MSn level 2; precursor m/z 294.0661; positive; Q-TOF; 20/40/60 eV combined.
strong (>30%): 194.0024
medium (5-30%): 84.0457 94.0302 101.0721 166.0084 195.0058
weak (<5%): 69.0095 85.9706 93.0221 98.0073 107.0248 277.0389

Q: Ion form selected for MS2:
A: [M+H]+
Q: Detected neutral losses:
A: H3N (ammonia) to 277.0389
Q: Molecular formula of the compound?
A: C11H11N5O3S
Q: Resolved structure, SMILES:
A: NC(=O)C1(NC(=O)Nc2nnc(-c3ccco3)s2)CC1
Q: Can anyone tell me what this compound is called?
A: 1-({[5-(furan-2-yl)-1,3,4-thiadiazol-2-yl]carbamoyl}amino)cyclopropane-1-carboxamide
